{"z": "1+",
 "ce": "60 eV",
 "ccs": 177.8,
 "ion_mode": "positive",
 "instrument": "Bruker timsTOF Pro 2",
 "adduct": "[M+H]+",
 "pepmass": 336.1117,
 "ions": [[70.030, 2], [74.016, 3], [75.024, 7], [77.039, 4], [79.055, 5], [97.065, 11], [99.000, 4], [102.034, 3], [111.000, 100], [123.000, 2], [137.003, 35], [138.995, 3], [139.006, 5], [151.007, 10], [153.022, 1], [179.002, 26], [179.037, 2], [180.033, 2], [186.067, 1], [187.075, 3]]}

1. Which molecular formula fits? C16H18ClN3O3
2. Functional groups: aniline nitrogen; benzene ring; morpholine; aryl chloride
3. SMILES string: Clc1cccc(-c2nnc(N3CCOC4(CCCOC4)C3)o2)c1
